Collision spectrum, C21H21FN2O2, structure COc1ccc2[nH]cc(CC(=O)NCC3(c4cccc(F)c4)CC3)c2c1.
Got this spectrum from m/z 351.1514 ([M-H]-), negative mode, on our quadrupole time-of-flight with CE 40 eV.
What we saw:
{"ms2": [[118.0419,4],[144.0457,52,"C9H6NO-"],[145.0528,100,"C9H7NO-"],[336.1288,39,"C20H17FN2O2-"]]}
